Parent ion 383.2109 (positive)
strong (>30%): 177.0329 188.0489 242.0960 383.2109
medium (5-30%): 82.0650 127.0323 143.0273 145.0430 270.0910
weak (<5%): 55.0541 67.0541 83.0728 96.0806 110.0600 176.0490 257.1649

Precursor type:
[M+H]+
Which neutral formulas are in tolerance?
C18H30N4O3S (-0.6 ppm), C21H26F4N2 (+1.1 ppm), C17H34O7S (+2.9 ppm), C20H31ClN2O3 (+3.4 ppm), C15H31FN4O4S (-3.6 ppm); 27 CHNOPSFCl formulas within 5 ppm
What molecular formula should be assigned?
C18H30N4O3S
Identify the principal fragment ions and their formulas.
270.0910 C11H16N3O3S+, 242.0960 C10H16N3O2S+, 188.0489 C6H10N3O2S+, 176.0490 C5H10N3O2S+, 145.0430 C5H9N2OS+, 143.0273 C5H7N2OS+, 82.0650 C5H8N+, 67.0541 C5H7+
How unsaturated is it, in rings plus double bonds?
6
Structural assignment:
CCn1cnc(S(=O)(=O)N2CCC(C(=O)NC3CCCCCC3)CC2)c1
MS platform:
Orbitrap ID-X
CE:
stepped or merged NCE 20/45/60
